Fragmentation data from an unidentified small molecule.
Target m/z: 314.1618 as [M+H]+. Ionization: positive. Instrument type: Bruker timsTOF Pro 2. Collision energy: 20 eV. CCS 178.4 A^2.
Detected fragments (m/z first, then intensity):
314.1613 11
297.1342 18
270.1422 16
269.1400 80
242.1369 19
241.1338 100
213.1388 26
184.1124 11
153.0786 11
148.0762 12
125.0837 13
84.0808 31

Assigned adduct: [M+H]+. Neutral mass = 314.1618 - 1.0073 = 313.1545 Da.
Accurate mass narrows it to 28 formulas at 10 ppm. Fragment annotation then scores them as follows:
C13H28FNO2S2 -0.1 ppm, 63%
C8H21ClFN9O +1.2 ppm, 84%
C13H20FN5O3 -1.6 ppm, 63%
C16H19N5O2 +2.1 ppm, 89%
C14H24N3O3P -3.2 ppm, 49%
Consensus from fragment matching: C16H19N5O2 (+2.1 ppm error, RDBE 10).
Given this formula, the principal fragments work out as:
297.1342 C16H17N4O2+, loss of ammonia (H3N)
269.1400 C15H17N4O+, loss of formamide (or NH3 + CO) (CH3NO)
84.0808 C5H10N+, loss of C11H10N4O2
Bond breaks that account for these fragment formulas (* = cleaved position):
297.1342 *C(=O)C1(NC(=O)Cn2cc(-c3ccccc3)nn2)CCCC1
269.1400 *C1(NC(=O)Cn2cc(-c3ccccc3)nn2)CCCC1
84.0808 *NC1(*)CCCC1
Here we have 1-[2-(4-phenyl-1H-1,2,3-triazol-1-yl)acetamido]cyclopentane-1-carboxamide, C16H19N5O2, whose SMILES is NC(=O)C1(NC(=O)Cn2cc(-c3ccccc3)nn2)CCCC1.
